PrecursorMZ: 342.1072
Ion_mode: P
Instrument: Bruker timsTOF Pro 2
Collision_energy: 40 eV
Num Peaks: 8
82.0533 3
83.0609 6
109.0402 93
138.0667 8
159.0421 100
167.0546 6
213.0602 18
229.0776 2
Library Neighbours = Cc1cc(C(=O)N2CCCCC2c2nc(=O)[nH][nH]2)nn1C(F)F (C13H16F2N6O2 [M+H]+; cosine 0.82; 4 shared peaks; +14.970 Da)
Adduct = [M+H]+
Formula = C15H14F3N3O3
Fragments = 167.0546 C9H7F2N+, 159.0421 C8H6F3+, 138.0667 C6H8N3O+, 109.0402 C5H5N2O+, 83.0609 C4H7N2+, 82.0533 C4H6N2+
Name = 2-[1-(1-methyl-1H-pyrazol-5-yl)-N-{[4-(trifluoromethyl)phenyl]methyl}formamido]acetic acid
Smiles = Cn1nccc1C(=O)N(CC(=O)O)Cc1ccc(C(F)(F)F)cc1
